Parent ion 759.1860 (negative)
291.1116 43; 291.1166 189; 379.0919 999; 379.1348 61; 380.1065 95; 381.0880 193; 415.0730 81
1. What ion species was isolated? [2M-H]-
2. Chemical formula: C16H20N4O3S2
3. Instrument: Bruker timsTOF Pro 2
4. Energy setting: stepped 20/40/60 eV
